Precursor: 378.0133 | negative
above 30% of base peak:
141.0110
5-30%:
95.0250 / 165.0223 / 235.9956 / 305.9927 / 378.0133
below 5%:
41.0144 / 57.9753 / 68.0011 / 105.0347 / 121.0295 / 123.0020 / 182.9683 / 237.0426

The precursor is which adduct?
[M-H]-
Determine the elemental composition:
C16H14ClN3O2S2
Main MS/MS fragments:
305.9927 C13H9ClN3S2-; 235.9956 C9H6N3OS2-; 141.0110 C7H6ClO-
Which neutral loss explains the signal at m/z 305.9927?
C3H4O2
Compound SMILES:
Cc1cc(Cl)ccc1OC(C)C(=O)Nc1nnc(-c2cccs2)s1
Structure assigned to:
2-(4-chloro-2-methylphenoxy)-N-(5-thien-2-yl-1,3,4-thiadiazol-2-yl)propanamide
Which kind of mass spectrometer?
Orbitrap ID-X, MSn scans merged into one pseudo-MS2
CE:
merged NCE 20/40/45/60
